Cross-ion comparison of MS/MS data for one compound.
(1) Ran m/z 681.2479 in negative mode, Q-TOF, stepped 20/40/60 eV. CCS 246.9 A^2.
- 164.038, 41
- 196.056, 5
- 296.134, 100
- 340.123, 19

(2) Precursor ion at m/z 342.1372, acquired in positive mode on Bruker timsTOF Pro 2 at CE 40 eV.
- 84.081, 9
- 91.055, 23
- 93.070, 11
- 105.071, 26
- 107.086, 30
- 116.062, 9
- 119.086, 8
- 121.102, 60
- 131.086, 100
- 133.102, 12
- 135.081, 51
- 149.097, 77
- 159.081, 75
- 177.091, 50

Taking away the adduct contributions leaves 341.1276 from 681.2479 as [2M-H]-; 341.1299 from 342.1372 as [M+H]+.
formula	C16H23NO5S
fragments	from the [2M-H]- precursor, 340.123 C16H22NO5S-; 296.134 C15H22NO3S-; 196.056 C10H12O2S-; 164.038 C5H10NO3S-
smiles	Cc1cc(C)c(S(=O)(=O)N(C)C2CCOC2)c(C)c1CC(=O)O
name	2-{2,4,6-trimethyl-3-[methyl(oxolan-3-yl)sulfamoyl]phenyl}acetic acid
